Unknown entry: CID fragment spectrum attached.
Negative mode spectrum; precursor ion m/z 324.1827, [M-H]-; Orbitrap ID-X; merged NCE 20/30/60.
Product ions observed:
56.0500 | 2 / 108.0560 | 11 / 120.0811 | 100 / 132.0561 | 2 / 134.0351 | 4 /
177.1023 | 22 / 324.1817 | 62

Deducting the [M-H]- adduct from the precursor gives 324.1827 + 1.0073 = 325.1900 Da.
10 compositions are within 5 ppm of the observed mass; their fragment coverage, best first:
C18H23N5O -0.9 ppm, 100%
C15H24FN5O2 -4.4 ppm, 100%
C13H23F4N5 +3.1 ppm, 80%
Coverage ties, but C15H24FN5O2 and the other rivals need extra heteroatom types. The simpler C18H23N5O is right (-0.9 ppm; RDBE 10).
Proposed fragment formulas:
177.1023 C10H13N2O-, loss of C8H9N3
120.0811 C8H10N-, loss of C10H12N4O
108.0560 C5H6N3-, loss of C13H16N2O
Cleavage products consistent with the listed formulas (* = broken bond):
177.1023 *N(C)C(=O)Nc1cc(C)cc(C)c1
120.0811 *Nc1cc(C)cc(C)c1
108.0560 *N(*)c1ccc(C)nn1
The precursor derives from 1-(3,5-dimethylphenyl)-3-methyl-3-[1-(6-methylpyridazin-3-yl)azetidin-3-yl]urea (C18H23N5O), SMILES Cc1cc(C)cc(NC(=O)N(C)C2CN(c3ccc(C)nn3)C2)c1.
